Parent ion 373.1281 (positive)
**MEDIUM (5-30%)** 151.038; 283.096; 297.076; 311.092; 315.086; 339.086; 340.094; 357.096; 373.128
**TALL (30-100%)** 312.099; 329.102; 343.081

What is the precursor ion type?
[M+H]+
Best-fit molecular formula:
C20H20O7
Write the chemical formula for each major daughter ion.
357.096 C19H17O7+, 343.081 C18H15O7+, 340.094 C19H16O6+, 339.086 C19H15O6+, 329.102 C18H17O6+, 315.086 C17H15O6+, 312.099 C18H16O5+, 311.092 C18H15O5+
Biosynthetic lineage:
Shikimates and Phenylpropanoids > Flavonoids > Flavones
What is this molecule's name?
Sinensetin
Any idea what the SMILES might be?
COc1ccc(-c2cc(=O)c3c(OC)c(OC)c(OC)cc3o2)cc1OC
Typical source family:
Rutaceae
Which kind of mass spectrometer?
Orbitrap ID-X
CE:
45% (normalized)
